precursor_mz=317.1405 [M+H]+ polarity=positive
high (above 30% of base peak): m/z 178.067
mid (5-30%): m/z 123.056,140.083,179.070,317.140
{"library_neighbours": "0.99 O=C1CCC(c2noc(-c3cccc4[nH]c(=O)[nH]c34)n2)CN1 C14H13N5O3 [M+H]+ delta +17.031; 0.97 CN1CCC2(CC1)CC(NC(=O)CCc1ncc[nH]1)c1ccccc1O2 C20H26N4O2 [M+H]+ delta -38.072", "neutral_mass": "316.1336", "candidate_formulas": "C16H17FN4O2 (-1.0 ppm), C8H19ClF2N8O (-2.0 ppm), C17H21N2O2P (-2.7 ppm), C18H21ClN2O (-3.2 ppm), C10H22ClFN4O4 (+5.9 ppm); 46 CHNOPSFCl formulas within 10 ppm", "formula": "C16H17FN4O2", "precursor_ion": "C16H18FN4O2+", "fragments": "178.067 C10H9FNO+; 123.056 C6H7N2O+", "smiles": "Cc1nn(C)cc1C(=O)NC1CC(=O)N(c2ccccc2F)C1", "instrument": "Bruker timsTOF Pro 2", "collision_energy": "20 eV", "ccs": "174.9"}
